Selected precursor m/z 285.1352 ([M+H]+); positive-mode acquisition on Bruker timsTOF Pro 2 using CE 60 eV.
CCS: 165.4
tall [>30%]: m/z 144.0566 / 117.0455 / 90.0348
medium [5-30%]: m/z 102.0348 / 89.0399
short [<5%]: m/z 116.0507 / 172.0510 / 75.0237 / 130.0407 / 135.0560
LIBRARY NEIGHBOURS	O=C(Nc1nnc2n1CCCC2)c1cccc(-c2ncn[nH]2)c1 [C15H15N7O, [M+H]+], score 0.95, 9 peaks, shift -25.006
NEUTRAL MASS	284.1273
FORMULA	C15H16N4O2
FRAGMENTS	172.0510 C9H6N3O+; 144.0566 C8H6N3+; 116.0507 C8H6N+; 102.0348 C7H4N+; 90.0348 C6H4N+; 89.0399 C7H5+
SMILES	O=C(c1cccc(-c2ncn[nH]2)c1)N1CCOCC12CC2
NAME	4-[3-(1H-1,2,4-triazol-5-yl)benzoyl]-7-oxa-4-azaspiro[2.5]octane
